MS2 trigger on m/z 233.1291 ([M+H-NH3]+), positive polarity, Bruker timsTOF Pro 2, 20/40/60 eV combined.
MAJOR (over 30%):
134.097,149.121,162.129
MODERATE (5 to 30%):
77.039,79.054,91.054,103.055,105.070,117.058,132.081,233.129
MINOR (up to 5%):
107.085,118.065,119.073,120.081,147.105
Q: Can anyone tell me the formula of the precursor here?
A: C13H17N2O2+
Q: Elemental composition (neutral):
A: C13H19N3O2
Q: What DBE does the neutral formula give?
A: 6
Q: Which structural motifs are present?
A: amide; aniline nitrogen; urea; benzene ring
Q: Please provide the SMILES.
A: CCN(CC(=O)NC(N)=O)c1ccc(C)cc1C
